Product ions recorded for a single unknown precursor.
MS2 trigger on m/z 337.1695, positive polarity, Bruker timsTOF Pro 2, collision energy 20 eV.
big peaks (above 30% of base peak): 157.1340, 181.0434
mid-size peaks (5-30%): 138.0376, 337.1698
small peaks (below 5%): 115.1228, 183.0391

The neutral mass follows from [M+H]+ as 337.1695 - 1.0073 = 336.1622 Da.
The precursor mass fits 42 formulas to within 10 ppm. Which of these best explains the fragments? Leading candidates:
C16H24N4O2S +0.7 ppm, 98%
C15H26ClFN2O3 +1.9 ppm, 94%
C14H26FN2O4P +2.4 ppm, 94%
C14H29N2O3PS -4.2 ppm, 77%
C9H21FN10OS +5.3 ppm, 99%
Candidate C16H24N4O2S preferred (+0.7 ppm, RDBE 7); candidates such as C9H21FN10OS achieve the same coverage only with more heteroatom kinds.
Fragments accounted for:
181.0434 C8H9N2OS+, loss of C8H16N2O
157.1340 C8H17N2O+, loss of C8H8N2OS
138.0376 C7H8NS+, loss of C9H17N3O2
Substructure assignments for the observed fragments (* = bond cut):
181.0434 *C(=O)NCc1nc(C2CC2)cs1
157.1340 *N(C)CC1CCN(C(C)=O)C1
138.0376 *Cc1nc(C2CC2)cs1
Top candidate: 3-[(1-acetylpyrrolidin-3-yl)methyl]-1-[(4-cyclopropyl-1,3-thiazol-2-yl)methyl]-3-methylurea, C16H24N4O2S, SMILES CC(=O)N1CCC(CN(C)C(=O)NCc2nc(C3CC3)cs2)C1
